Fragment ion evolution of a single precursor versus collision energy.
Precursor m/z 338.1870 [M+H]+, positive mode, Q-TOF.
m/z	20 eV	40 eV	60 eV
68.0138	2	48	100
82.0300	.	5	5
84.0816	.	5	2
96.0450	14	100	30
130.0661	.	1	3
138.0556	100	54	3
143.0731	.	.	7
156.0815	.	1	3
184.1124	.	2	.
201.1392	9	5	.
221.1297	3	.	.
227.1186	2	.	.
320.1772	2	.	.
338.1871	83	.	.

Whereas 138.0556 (C7H8NO2+) is the most intense fragment under gentle conditions, 68.0138 (C3H2NO+) prevails under harsh ones.
1. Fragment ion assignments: 138.0556 C7H8NO2+; 96.0450 C5H6NO+; 68.0138 C3H2NO+
2. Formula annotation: C20H23N3O2
3. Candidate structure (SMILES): CCc1noc(C)c1C(=O)N1CCC(c2cc3ccccc3[nH]2)CC1
4. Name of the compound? 2-[1-(3-ethyl-5-methyl-1,2-oxazole-4-carbonyl)piperidin-4-yl]-1H-indole
